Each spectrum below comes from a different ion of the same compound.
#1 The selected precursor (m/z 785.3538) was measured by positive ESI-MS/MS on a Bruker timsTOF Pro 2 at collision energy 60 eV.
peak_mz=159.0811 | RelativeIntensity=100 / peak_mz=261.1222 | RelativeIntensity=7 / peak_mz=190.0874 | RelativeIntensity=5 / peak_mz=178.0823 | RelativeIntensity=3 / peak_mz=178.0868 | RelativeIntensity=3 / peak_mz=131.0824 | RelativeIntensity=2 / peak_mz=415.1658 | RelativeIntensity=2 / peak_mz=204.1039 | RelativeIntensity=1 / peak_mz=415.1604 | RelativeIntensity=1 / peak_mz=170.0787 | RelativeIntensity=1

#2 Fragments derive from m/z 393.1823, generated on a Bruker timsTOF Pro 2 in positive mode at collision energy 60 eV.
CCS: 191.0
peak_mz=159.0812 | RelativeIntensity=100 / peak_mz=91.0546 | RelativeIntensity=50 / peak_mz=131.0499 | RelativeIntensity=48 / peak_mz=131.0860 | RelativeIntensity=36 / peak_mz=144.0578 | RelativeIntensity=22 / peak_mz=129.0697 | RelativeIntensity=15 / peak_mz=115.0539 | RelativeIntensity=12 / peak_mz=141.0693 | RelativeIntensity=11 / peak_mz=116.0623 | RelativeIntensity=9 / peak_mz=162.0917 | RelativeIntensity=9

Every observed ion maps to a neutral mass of 392.1733 from 785.3538 as [2M+H]+; 392.1750 from 393.1823 as [M+H]+.
FORMULA	C23H24N2O4
FRAGMENTS	from the [M+H]+ precursor, 159.0812 C11H11O+; 144.0578 C10H8O+; 131.0860 C10H11+; 131.0499 C9H7O+; 91.0546 C7H7+
SMILES	Cc1c(C(C)NC(=O)COc2ccc(N3CCCC3=O)cc2)oc2ccccc12
